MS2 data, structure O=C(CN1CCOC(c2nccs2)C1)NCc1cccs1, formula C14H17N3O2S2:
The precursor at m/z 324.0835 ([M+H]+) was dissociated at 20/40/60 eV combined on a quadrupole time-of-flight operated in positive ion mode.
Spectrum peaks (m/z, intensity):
- +++, > 30 %: 97.0110 [C5H5S+] 183.0593 [C8H11N2OS+] 324.0843 [C14H18N3O2S2+]
- ++, 5–30 %: 98.0604 [C5H8NO+] 99.0072 112.0220 [C5H6NS+] 225.0697 [C10H13N2O2S+] 226.0689
- +, ≤ 5 %: 84.0442 [C4H6NO+] 100.0218 [C4H6NS+] 153.0486 [C7H9N2S+] 155.0642 [C7H11N2S+] 185.0554 239.0857 [C11H15N2O2S+] 240.0833
Collision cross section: 173.2
